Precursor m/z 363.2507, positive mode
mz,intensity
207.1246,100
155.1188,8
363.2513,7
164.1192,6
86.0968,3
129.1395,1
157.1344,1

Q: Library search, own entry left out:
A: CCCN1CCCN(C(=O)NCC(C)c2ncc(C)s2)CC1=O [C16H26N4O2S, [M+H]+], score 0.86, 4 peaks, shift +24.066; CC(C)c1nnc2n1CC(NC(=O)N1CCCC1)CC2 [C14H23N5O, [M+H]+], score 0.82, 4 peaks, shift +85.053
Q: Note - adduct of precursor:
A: [M+H]+
Q: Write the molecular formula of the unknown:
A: C18H30N6O2
Q: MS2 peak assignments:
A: 207.1246 C10H15N4O+, 164.1192 C9H14N3+, 155.1188 C8H15N2O+
Q: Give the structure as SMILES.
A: CCCN1CCCN(C(=O)NC2CCc3nnc(C(C)C)n3C2)CC1=O
Q: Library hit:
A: 3-oxo-N-[3-(propan-2-yl)-5H,6H,7H,8H-[1,2,4]triazolo[4,3-a]pyridin-6-yl]-4-propyl-1,4-diazepane-1-carboxamide
Q: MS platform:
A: Bruker timsTOF Pro 2
Q: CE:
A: 40 eV
Q: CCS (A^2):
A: 183.3
